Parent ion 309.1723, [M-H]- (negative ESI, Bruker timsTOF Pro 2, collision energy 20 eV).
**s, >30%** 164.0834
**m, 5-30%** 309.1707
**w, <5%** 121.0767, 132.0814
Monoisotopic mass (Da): 310.1794. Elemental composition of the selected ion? C18H21N4O-. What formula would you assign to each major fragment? 164.0834 C8H10N3O-, 121.0767 C7H9N2-. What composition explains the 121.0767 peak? C7H9N2-. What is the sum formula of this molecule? C18H22N4O. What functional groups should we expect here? amide, pyridine, piperidine, pyrazole. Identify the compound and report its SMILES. O=C(c1[nH]nc2c1CCCC2)N1CCCC(c2ccncc2)C1.
